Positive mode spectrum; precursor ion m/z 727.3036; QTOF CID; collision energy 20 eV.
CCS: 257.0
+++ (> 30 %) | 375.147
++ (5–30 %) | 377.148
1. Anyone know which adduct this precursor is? [2M+Na]+
2. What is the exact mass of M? 352.1569
3. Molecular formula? C16H24N4O3S
4. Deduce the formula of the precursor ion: C32H48N8NaO6S2+
